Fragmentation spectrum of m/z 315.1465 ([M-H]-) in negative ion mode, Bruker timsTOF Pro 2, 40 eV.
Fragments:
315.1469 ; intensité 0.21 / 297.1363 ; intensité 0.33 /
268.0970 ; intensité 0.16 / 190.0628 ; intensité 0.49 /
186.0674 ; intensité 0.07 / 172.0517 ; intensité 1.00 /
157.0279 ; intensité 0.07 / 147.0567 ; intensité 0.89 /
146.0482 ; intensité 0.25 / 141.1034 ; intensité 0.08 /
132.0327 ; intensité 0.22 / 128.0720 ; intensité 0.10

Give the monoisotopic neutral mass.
316.1535
Annotated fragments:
297.1363 C16H17N4O2-; 190.0628 C9H8N3O2-; 186.0674 C10H8N3O-; 172.0517 C9H6N3O-; 147.0567 C8H7N2O-; 146.0482 C8H6N2O-; 141.1034 C7H13N2O-; 132.0327 C7H4N2O-
Which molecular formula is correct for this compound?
C16H20N4O3
What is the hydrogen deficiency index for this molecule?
9
What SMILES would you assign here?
CNC(=O)C1(NC(=O)c2ccc3[nH]c(=O)n(C)c3c2)CCCC1
Q: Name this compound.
3-methyl-N-[1-(methylcarbamoyl)cyclopentyl]-2-oxo-2,3-dihydro-1H-1,3-benzodiazole-5-carboxamide
